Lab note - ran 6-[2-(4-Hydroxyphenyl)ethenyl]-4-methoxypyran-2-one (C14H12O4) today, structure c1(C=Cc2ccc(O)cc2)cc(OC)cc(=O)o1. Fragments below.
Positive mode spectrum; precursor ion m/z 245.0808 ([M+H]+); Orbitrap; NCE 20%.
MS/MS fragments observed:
147.044 (185), 157.065 (35), 185.059 (58, C12H9O2+), 189.091 (25), 195.044 (48, C13H7O2+), 199.075 (40, C13H11O2+), 202.062 (33, C12H10O3+), 213.054 (21, C13H9O3+), 217.086 (357, C13H13O3+), 245.081 (999, C14H13O4+)
